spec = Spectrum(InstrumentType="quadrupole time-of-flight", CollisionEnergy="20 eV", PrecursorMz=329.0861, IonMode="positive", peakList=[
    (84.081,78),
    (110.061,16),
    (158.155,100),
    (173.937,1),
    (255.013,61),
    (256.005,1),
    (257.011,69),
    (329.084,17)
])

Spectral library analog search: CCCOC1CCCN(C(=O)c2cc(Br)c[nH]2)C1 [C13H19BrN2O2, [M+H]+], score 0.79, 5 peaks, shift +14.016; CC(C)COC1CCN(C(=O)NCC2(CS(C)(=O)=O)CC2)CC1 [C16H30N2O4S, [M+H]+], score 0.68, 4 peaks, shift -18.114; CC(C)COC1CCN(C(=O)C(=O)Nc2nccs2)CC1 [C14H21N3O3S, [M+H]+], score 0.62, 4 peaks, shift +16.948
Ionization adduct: [M+H]+
Formula: C14H21BrN2O2
Double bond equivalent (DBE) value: 5
Predicted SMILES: CC(C)COC1CCN(C(=O)c2cc(Br)c[nH]2)CC1
